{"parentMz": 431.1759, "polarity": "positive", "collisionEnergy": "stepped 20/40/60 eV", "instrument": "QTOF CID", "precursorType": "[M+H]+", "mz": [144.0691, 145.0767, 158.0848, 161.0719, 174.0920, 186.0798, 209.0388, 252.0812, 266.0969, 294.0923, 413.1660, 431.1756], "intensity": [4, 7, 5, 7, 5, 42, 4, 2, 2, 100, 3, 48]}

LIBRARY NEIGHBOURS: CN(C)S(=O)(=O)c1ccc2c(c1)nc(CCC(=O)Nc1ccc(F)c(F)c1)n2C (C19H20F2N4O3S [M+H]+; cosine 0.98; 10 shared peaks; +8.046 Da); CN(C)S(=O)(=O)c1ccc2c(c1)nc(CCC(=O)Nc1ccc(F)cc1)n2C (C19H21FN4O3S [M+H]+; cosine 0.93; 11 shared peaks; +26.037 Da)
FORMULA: C21H26N4O4S
FRAGMENTS: 413.1660 C21H25N4O3S+, 174.0920 C11H12NO+, 158.0848 C10H10N2+, 145.0767 C9H9N2+, 144.0691 C9H8N2+
SMILES: CCOc1ccc(NC(=O)CCc2nc3cc(S(=O)(=O)N(C)C)ccc3n2C)cc1
